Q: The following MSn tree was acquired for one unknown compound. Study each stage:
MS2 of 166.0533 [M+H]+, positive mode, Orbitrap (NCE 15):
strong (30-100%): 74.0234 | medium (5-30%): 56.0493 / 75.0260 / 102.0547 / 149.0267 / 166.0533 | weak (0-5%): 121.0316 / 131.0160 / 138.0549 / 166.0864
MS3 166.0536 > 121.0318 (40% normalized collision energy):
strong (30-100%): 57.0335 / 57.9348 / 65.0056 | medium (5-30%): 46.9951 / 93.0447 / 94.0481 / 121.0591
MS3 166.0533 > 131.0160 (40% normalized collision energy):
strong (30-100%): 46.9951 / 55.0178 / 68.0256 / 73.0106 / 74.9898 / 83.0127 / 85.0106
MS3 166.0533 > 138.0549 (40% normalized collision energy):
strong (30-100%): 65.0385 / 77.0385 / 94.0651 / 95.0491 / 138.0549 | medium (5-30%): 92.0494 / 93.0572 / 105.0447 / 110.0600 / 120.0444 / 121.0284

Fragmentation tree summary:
C5H12NO3S+ -(CH3NO)-> C4H9O2S+
C5H12NO3S+ -(H5NO)-> C5H7O2S+
1. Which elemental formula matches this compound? C5H11NO3S
2. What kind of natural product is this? Amino acids and Peptides; Small peptides; Aminoacids
3. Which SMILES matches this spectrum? [O-][S+](C)CCC(N)C(=O)O
4. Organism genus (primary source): Bombyx
